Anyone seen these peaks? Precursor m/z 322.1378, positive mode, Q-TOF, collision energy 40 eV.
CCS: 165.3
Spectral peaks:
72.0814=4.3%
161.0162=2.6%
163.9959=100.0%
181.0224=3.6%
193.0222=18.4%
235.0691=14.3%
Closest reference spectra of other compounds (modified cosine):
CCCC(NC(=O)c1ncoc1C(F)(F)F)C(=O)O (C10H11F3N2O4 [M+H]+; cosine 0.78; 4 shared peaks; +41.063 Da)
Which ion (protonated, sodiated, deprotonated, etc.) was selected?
[M+H]+
Uncharged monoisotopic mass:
321.1300
Formula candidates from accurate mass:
C13H18F3N3O3 (+1.5 ppm), C8H19ClF3N7O (+4.2 ppm), C13H24ClN3O2S (+8.6 ppm); 42 CHNOPSFCl formulas within 10 ppm
Provide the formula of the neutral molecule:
C13H18F3N3O3
Annotate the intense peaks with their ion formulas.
235.0691 C9H10F3N2O2+, 193.0222 C6H4F3N2O2+, 181.0224 C5H4F3N2O2+, 163.9959 C5HF3NO2+, 72.0814 C4H10N+
What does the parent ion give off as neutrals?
C4H9NO (morpholine) to 235.0691
Elucidated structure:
CC(CNC(=O)c1conc1C(F)(F)F)CN1CCOCC1
Assigned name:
N-[2-methyl-3-(morpholin-4-yl)propyl]-3-(trifluoromethyl)-1,2-oxazole-4-carboxamide
